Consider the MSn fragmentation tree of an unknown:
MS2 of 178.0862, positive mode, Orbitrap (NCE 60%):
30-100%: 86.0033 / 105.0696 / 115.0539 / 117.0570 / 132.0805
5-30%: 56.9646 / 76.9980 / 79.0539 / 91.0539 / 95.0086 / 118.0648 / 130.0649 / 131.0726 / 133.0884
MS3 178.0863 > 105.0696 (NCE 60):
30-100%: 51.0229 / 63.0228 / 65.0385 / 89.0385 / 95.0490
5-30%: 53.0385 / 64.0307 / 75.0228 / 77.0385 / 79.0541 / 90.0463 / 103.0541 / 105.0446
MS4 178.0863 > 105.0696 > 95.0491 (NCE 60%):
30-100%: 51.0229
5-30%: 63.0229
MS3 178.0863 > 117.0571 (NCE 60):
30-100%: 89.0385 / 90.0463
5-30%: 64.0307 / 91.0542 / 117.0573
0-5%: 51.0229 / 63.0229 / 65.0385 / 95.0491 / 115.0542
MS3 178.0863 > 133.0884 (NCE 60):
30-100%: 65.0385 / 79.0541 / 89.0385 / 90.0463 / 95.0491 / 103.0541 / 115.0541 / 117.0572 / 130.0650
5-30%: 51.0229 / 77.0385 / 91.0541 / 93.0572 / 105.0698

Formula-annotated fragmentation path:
C10H12NO2+ -(C2H3NO2)-> C8H9+
C10H12NO2+ -(C2H5O2)-> C8H7N+
C10H12NO2+ -(CHO2)-> C9H11N+
1. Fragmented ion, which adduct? [M+H]+
2. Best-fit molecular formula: C10H11NO2
3. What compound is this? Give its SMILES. O=C(O)Cc1ccc2c(c1)NCC2
